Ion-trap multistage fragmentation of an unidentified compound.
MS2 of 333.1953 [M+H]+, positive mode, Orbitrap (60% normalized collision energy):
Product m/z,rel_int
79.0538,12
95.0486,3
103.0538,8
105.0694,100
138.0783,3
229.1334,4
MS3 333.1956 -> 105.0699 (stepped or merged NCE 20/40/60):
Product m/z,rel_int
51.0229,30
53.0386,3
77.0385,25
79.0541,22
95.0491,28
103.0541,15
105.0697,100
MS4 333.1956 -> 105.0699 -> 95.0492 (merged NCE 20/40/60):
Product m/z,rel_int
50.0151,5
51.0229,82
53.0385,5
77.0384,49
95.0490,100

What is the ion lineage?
C22H25N2O+ -(C14H16N2O)-> C8H9+
FORMULA: C22H24N2O
SMILES: Cc1cc(NCCc2ccccc2)cc(=O)n1CCc1ccccc1
